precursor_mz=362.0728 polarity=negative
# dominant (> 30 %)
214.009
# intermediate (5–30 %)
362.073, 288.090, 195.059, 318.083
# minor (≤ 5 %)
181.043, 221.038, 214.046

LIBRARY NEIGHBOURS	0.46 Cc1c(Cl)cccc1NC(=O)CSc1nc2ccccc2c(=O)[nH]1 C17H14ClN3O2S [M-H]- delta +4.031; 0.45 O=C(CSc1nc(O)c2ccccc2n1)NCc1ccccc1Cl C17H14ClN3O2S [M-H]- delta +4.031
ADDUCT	[M-H]-
FORMULA	C17H18ClN3O2S
FRAGMENTS	318.083 C16H17ClN3S-
GROUPS	amide, thioether, benzene ring, pyrimidine, aryl chloride
SMILES	Cc1c(Cl)cccc1NC(=O)CSc1nc(=O)[nH]c2c1CCCC2
INSTRUMENT	Orbitrap ID-X
COLLISION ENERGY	20% (normalized)
